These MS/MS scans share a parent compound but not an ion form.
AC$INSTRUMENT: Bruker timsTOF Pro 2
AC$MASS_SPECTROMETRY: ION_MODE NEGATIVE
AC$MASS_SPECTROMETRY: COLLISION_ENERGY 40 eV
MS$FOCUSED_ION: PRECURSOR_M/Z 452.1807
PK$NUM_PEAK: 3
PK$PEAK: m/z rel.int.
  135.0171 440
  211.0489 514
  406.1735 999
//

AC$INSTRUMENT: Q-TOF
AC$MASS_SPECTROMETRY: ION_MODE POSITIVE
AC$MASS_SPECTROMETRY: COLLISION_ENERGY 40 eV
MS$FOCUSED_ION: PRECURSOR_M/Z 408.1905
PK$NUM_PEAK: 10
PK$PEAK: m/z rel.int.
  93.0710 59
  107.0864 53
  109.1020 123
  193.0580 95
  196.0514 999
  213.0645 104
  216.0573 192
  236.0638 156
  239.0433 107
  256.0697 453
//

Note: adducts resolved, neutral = 407.1825 from 452.1807 as [M+HCOO]-; 407.1832 from 408.1905 as [M+H]+.
Q: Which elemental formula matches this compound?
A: C21H24F3N3O2
Q: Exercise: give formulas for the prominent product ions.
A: from the [M+H]+ precursor, 256.0697 C11H9F3N3O+; 239.0433 C11H6F3N2O+; 216.0573 C11H7FN3O+; 213.0645 C10H8F3N2+; 109.1020 C8H13+
Q: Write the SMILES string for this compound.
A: O=C(NC1CCC2(CCOCC2)CC1)c1cccc(-n2nccc2C(F)(F)F)c1
